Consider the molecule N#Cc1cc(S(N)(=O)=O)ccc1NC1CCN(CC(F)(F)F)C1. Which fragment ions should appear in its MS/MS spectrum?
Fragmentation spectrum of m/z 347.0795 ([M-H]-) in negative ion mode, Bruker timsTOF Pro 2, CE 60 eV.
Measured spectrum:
tall at m/z 77.9657 [NO2S-]; 117.0454 [C7H5N2-].
medium at m/z 102.0350 [C7H4N-]; 115.0293 [C7H3N2-]; 116.0376 [C7H4N2-]; 116.0498; 131.0474; 141.0447; 142.0528; 143.0603; 155.0614 [C10H7N2-]; 166.0401; 180.0552; 184.0886 [C11H10N3-]; 196.0199; 247.0927.
Ion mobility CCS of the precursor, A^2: 177.2
